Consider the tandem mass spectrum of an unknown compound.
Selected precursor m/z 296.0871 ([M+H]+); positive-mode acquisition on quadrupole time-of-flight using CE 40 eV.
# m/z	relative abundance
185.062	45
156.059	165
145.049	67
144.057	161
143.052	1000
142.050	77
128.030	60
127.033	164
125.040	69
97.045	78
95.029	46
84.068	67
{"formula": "C13H14FN3O2S", "smiles": "s1c(NC(=O)COc2ccccc2F)nnc1C(C)C"}
